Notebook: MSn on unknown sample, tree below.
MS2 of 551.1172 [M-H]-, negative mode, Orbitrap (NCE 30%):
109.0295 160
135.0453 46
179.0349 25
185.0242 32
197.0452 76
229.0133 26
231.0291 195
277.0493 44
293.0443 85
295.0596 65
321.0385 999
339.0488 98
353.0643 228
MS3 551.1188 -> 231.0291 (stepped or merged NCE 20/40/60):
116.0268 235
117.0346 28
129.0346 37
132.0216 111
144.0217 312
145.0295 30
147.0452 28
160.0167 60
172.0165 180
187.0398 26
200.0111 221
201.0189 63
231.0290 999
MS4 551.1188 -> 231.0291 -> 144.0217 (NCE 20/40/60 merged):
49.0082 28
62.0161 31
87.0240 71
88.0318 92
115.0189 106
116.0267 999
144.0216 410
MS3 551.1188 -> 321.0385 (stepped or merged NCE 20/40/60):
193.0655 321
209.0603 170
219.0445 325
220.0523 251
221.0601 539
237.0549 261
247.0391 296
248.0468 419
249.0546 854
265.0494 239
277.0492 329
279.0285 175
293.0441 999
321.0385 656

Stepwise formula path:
C28H23O12- -(C16H16O7)-> C12H7O5- -(C3H3O3)-> C9H4O2-
C28H23O12- -(C10H14O6)-> C18H9O6-
{"formula": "C28H24O12", "class": "2-arylbenzofuran flavonoids", "smiles": "COC(=O)C1c2c(C=CC(=O)OC(Cc3ccc(O)c(O)c3)C(=O)O)ccc(O)c2OC1c1ccc(O)c(O)c1", "name": "Monomethyl lithospermate", "reported_from": "Salvia miltiorrhiza, Lithospermum erythrorhizon"}
